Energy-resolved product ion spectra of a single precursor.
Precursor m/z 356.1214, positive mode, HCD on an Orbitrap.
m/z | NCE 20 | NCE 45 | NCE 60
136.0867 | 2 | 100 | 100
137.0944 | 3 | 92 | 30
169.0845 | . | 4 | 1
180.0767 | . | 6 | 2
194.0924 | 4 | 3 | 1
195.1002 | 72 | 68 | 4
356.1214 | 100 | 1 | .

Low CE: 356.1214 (C16H17F3N3O3+) most intense. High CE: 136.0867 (C7H10N3+) most intense.
{"adduct": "[M+H]+", "fragments": "137.0944 C7H11N3+, 136.0867 C7H10N3+", "formula": "C16H16F3N3O3", "smiles": "COC(=O)C1CCc2nnc(COc3cccc(C(F)(F)F)c3)n2C1"}
